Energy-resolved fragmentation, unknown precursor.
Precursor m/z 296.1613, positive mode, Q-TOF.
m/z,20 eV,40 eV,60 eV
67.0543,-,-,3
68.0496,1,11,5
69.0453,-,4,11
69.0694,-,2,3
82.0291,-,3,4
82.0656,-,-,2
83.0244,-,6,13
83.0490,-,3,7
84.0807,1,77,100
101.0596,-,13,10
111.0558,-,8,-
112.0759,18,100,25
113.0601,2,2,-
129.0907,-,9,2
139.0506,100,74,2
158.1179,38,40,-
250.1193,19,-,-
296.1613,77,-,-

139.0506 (C6H7N2O2+) is most intense at low collision energy but is overtaken by 84.0807 (C5H10N+) at high collision energy.
1. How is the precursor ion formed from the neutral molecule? [M+H]+
2. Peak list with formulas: 250.1193 C12H16N3O3+, 158.1179 C8H16NO2+, 139.0506 C6H7N2O2+, 112.0759 C6H10NO+, 101.0596 C5H9O2+, 84.0807 C5H10N+, 83.0244 C3H3N2O+, 69.0453 C3H5N2+
3. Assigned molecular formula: C14H21N3O4
4. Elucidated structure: CCOC(=O)C1CCCN(C(=O)CCc2nc(C)no2)C1
5. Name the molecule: ethyl 1-[3-(3-methyl-1,2,4-oxadiazol-5-yl)propanoyl]piperidine-3-carboxylate
